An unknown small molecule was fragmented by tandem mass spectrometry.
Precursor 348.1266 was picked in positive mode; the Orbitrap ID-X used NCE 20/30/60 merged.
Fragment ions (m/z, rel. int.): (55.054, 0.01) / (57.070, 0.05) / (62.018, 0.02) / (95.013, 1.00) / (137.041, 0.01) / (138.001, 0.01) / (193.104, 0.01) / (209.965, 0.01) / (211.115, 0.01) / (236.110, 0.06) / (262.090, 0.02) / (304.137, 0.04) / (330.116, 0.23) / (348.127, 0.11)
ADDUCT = [M+H]+
FORMULA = C18H21NO4S
NAME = CaCCinh-A01
SMILES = CC(C)(C)C1CCc2c(sc(NC(=O)c3ccco3)c2C(=O)O)C1
